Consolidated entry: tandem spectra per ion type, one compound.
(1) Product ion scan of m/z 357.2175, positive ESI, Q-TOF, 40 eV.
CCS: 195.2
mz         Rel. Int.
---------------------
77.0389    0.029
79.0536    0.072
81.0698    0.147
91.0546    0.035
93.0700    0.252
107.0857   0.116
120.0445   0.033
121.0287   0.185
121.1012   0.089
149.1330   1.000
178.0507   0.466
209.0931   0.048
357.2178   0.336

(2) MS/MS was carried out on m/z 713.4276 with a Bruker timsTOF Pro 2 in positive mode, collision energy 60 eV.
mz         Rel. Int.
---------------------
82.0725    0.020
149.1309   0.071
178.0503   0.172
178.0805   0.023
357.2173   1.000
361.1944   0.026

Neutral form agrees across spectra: 356.2102 from 357.2175 as [M+H]+, 356.2102 from 713.4276 as [2M+H]+.
Question: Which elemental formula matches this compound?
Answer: C21H28N2O3
Question: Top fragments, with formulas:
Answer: from the [2M+H]+ precursor, 357.2173 C21H29N2O3+; 178.0503 C9H8NO3+; 149.1309 C11H17+
Question: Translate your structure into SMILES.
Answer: CN(CC12CC3CC(CC(C3)C1)C2)C(=O)c1ccc(OCC(N)=O)cc1
